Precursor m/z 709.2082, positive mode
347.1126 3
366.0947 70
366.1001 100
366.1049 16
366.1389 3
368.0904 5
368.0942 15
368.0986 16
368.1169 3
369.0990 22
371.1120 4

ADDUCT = [2M+Na]+
NEUTRAL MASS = 343.1088
FORMULA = C18H18ClN3O2
RDBE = 11
INSTRUMENT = Bruker timsTOF Pro 2
COLLISION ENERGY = 40 eV
CCS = 248.7
